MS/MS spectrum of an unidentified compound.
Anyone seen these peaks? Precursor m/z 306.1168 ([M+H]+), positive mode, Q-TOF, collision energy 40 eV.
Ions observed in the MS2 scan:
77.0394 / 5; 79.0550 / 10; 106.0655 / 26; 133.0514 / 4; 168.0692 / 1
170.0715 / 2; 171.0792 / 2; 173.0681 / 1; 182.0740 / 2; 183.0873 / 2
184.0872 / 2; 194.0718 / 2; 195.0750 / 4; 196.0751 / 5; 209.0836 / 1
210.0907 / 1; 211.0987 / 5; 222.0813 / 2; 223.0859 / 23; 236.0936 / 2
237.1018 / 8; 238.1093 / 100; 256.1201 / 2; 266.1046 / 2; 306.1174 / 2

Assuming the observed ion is [M+H]+, M is 306.1168 - 1.0073 = 305.1095 Da.
38 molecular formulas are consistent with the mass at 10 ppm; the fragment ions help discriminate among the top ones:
C14H13F2N5O +2.3 ppm, 98%
C12H18F2N3O2P -3.1 ppm, 96%
C10H20N5O2PS +6.5 ppm, 96%
C9H16FN7O2S +8.2 ppm, 98%
Equal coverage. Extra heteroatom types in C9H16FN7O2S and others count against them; C14H13F2N5O stands (+2.3 ppm, RDBE 10).
Main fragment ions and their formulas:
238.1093 C13H12N5+, loss of CH2F2O
133.0514 C6H5N4+, loss of C8H9F2NO
106.0655 C7H8N+, loss of C7H6F2N4O
The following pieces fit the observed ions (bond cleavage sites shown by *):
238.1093 *c1cc(Nc2ncnc3c2cnn3C)ccc1C
133.0514 *c1ncnc2c1cnn2C
106.0655 *Nc1ccc(C)c(*)c1
Structure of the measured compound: N-[3-(difluoromethoxy)-4-methylphenyl]-1-methyl-1H-pyrazolo[3,4-d]pyrimidin-4-amine, C14H13F2N5O, Cc1ccc(Nc2ncnc3c2cnn3C)cc1OC(F)F.
